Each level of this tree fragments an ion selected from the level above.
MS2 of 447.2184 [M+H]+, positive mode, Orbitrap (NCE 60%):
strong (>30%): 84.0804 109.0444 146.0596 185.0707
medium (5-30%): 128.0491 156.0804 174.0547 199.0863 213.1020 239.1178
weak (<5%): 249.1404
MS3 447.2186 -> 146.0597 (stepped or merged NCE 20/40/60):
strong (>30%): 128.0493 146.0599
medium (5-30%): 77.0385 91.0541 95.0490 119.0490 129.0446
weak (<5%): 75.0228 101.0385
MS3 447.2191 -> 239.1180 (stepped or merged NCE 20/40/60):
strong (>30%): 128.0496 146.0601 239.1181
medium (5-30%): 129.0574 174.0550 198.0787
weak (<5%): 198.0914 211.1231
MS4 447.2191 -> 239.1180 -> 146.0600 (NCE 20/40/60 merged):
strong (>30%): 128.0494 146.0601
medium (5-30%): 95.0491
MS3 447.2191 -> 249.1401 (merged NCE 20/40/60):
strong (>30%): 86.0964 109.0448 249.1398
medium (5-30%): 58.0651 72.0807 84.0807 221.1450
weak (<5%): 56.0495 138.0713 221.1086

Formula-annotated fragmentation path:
C26H28FN4O2+ -(C17H20FN3O)-> C9H8NO+
C26H28FN4O2+ -(C11H13FN2O)-> C15H15N2O+ -(C6H7N)-> C9H8NO+
C26H28FN4O2+ -(C12H10N2O)-> C14H18FN2O+
Q: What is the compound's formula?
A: C26H27FN4O2
Q: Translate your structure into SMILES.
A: Fc1ccc(CN2CCC(N3CCCN(C(=O)c4nccc5ccccc45)CC3)C2=O)cc1
Q: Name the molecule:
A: 1-[(4-FLUOROPHENYL)METHYL]-3-[4-(ISOQUINOLINE-1-CARBONYL)-1,4-DIAZEPAN-1-YL]PYRROLIDIN-2-ONE
